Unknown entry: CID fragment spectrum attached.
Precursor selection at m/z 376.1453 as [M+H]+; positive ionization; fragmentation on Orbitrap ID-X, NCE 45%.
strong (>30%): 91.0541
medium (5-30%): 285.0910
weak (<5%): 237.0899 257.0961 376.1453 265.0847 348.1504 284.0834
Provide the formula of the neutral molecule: C22H18FN3O2
Proposed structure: Cc1cc(F)c(Nc2ncnc3cc(OCc4ccccc4)ccc23)cc1O
